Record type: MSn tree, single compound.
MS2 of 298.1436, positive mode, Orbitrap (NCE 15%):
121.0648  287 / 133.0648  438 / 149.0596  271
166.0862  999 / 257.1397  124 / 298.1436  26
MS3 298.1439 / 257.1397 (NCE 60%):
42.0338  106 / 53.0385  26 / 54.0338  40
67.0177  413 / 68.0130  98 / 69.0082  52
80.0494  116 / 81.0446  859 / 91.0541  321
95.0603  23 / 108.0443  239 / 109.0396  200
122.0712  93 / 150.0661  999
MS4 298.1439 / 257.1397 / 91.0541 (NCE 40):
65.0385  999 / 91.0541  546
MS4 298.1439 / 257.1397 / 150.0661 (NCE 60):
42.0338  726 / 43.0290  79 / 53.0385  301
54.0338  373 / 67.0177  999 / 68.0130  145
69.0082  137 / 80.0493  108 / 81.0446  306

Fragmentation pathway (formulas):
C18H20NO3+, minus C2HO gives C16H19NO2+, minus C9H12NO2 gives C7H7+
Q: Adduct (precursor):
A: [M+H]+
Q: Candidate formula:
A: C18H19NO3
Q: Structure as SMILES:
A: COc1cccc(CC(=O)NC2c3ccccc3CC2O)c1
